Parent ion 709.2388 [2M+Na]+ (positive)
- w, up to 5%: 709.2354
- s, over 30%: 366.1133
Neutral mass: 343.1245. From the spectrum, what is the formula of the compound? C17H15F2N5O. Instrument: Bruker timsTOF Pro 2. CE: stepped 20/40/60 eV. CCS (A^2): 272.5.
